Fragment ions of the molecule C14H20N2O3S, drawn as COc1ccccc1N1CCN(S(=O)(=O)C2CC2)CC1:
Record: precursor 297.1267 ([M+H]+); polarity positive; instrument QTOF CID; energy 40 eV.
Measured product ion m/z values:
# Mass Relative ion
150.092 1.00 C9H12NO+
135.069 0.14 C8H9NO+
134.061 0.07 C8H8NO+
Collision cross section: 165.7
